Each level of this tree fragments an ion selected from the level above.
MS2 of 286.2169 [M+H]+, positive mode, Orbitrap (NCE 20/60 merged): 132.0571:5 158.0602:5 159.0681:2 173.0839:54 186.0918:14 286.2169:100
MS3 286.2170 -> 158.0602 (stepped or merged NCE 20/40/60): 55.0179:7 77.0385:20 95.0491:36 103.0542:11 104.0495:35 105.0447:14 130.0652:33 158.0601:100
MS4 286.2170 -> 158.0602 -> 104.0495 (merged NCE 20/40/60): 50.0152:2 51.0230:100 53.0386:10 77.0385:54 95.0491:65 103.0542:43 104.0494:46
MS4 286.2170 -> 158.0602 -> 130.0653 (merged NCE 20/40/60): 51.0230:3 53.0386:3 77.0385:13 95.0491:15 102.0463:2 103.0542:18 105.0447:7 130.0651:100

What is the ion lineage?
C19H28NO+ -(C9H20)-> C10H8NO+ -(C3H2O)-> C7H6N+
C19H28NO+ -(C9H20)-> C10H8NO+ -(CO)-> C9H8N+
{"formula": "C19H27NO", "class": "Quinolones and derivatives", "name": "1-Methyl-2-nonylquinolin-4(1H)-one", "smiles": "CCCCCCCCCc1cc(=O)c2ccccc2n1C"}
